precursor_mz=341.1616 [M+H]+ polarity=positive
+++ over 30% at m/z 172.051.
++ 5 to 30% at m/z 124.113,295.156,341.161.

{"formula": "C18H20N4O3", "precursor_ion": "C18H21N4O3+", "fragments": "295.156 C17H19N4O+, 172.051 C9H6N3O+, 124.113 C8H14N+", "groups": "carboxylic acid; amide; benzene ring; pyrrolidine", "name": "1-[4-(1H-1,2,4-triazol-5-yl)benzoyl]-octahydro-1H-indole-2-carboxylic acid", "smiles": "C1CCC2CC(C(=O)O)N(C(=O)c3ccc(-c4ncn[nH]4)cc3)C2C1", "instrument": "Bruker timsTOF Pro 2", "collision_energy": "20 eV", "ccs": "181.9"}
